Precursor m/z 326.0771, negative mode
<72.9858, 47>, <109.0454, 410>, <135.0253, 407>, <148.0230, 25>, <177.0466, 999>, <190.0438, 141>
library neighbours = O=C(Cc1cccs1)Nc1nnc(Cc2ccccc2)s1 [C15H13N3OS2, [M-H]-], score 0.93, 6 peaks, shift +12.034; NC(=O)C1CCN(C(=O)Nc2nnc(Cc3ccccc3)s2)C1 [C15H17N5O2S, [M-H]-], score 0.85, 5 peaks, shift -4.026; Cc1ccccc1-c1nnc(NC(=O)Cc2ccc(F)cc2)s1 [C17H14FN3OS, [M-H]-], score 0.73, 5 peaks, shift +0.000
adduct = [M-H]-
formula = C17H14FN3OS
fragments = 190.0438 C9H8N3S-; 135.0253 C8H4FO-; 109.0454 C7H6F-
smiles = c1ccc(CC(=O)Nc2nnc(Cc3ccccc3)s2)cc1F
instrument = Bruker timsTOF Pro 2
collision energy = 40 eV
ccs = 183.4
